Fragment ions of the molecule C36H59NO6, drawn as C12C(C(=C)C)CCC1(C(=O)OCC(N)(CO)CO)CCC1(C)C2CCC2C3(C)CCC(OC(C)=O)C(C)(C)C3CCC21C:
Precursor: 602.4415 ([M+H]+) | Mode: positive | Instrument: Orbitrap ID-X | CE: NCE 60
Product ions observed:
{"peaks": [[67.054,0.21],[69.070,0.19],[81.070,0.58],[91.054,0.24],[93.070,0.46],[95.085,1.00],[105.070,0.48],[107.085,0.68],[109.101,0.55],[119.085,0.55],[121.101,0.56],[133.101,0.52],[135.117,0.41],[145.101,0.20],[147.117,0.50],[159.117,0.20],[161.133,0.31],[189.164,0.52],[191.180,0.47],[203.180,0.22]]}
